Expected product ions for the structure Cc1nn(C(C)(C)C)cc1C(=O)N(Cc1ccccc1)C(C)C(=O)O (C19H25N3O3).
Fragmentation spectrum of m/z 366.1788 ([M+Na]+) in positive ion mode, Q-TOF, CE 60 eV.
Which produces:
x=91.0543 y=725 [C7H7+]
x=105.0420 y=242 [C4H6N2Na+]
x=109.0405 y=999 [C5H5N2O+]
x=110.0382 y=90
CCS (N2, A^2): 197.5
